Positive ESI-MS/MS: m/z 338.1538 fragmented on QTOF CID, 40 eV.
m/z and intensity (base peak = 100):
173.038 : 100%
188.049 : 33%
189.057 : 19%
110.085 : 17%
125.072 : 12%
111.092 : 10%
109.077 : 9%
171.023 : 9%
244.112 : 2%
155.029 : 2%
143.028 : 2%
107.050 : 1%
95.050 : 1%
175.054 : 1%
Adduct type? [M+H]+. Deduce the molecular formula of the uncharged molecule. C16H23N3O3S. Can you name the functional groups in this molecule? sulfonamide, benzene ring, pyrazole. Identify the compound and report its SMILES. CCC(CNS(=O)(=O)c1c(C)nn(C)c1C)Oc1ccccc1.
